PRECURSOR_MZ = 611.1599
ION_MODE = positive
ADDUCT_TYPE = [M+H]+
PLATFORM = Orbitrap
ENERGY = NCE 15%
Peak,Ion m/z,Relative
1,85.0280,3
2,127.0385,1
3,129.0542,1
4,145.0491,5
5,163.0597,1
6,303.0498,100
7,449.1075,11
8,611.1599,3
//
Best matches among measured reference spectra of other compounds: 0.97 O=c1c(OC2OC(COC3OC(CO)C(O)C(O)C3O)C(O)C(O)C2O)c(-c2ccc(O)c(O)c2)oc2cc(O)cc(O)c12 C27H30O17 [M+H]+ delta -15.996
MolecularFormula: C27H30O16
What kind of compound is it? Flavonoids
Identify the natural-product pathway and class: Shikimates and Phenylpropanoids; Flavonoids; Flavonols
Identified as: Rhodiosin
Assigned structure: CC1OC(Oc2cc(O)c3c(=O)c(O)c(-c4ccc(O)cc4)oc3c2O)C(O)C(OC2OC(CO)C(O)C(O)C2O)C1O
